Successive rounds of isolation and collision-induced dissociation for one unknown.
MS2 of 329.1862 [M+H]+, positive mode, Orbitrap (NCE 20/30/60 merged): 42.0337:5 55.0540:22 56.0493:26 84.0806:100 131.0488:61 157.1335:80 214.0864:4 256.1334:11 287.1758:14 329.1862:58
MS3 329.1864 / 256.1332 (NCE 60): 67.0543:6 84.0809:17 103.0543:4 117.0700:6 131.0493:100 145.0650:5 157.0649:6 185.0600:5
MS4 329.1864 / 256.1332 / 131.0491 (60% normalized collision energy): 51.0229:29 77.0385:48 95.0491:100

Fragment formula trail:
C19H25N2O3+, minus C3H7NO gives C16H18NO2+, minus C7H11NO gives C9H7O+
Question: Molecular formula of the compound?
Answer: C19H24N2O3
Question: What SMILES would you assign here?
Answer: C(CC(=O)N1CCC(N(C)C(C)=O)CC1)c1cc2ccccc2o1
